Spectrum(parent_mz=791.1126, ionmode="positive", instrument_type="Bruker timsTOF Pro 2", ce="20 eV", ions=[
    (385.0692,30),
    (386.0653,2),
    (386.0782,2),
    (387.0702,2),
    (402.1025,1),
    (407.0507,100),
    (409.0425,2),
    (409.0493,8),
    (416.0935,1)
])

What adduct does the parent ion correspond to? [2M+Na]+
Neutral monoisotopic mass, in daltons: 384.0614
Give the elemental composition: C16H17FN2O4S2
The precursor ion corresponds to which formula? C32H34F2N4NaO8S4+
